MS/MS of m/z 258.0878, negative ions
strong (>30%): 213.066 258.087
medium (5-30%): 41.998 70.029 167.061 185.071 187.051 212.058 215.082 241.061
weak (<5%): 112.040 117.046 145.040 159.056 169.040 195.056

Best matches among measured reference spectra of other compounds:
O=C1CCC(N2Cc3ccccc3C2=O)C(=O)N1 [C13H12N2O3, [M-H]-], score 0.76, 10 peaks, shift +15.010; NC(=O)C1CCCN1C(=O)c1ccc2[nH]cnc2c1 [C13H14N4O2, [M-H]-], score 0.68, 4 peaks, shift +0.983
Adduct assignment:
[M-H]-
MONOISOTOPIC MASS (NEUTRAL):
259.0957
What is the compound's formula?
C13H13N3O3
Chemical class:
Isoindoles and derivatives / Isoindolines
Structure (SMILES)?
Nc1cccc2c1CN(C1CCC(=O)NC1=O)C2=O
Chemical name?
Lenalidomide
Which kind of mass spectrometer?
Orbitrap ID-X, MSn scans merged into one pseudo-MS2
Which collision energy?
stepped or merged NCE 20/30/40/60
